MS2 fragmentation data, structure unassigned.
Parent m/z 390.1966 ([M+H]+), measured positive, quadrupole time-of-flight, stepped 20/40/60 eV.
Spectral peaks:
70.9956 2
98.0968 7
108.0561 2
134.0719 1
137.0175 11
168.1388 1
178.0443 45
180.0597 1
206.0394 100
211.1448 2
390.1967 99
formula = C19H27N5O2S
smiles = Cc1nc(-c2cnn(C)c2)sc1C(=O)NC1CCN(CC2CCOC2)CC1
